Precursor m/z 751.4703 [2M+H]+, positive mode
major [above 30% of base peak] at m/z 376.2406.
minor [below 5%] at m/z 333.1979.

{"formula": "C21H30FN3O2", "instrument": "Bruker timsTOF Pro 2", "collision_energy": "40 eV", "ccs": "288.6"}
